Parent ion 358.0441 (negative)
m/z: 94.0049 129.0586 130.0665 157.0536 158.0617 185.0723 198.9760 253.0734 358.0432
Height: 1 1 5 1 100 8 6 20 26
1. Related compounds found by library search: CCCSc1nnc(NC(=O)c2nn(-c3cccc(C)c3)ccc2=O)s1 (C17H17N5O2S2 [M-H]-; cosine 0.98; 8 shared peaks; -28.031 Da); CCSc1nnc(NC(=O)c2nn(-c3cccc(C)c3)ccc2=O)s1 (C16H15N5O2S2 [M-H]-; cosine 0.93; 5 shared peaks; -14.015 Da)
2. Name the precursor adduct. [M-H]-
3. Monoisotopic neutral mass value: 359.0511
4. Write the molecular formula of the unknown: C15H13N5O2S2
5. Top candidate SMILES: c1ccc(-n2ccc(=O)c(C(=O)Nc3nnc(SC)s3)n2)cc1C
6. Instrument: Bruker timsTOF Pro 2
7. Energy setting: stepped 20/40/60 eV
8. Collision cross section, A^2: 194.6
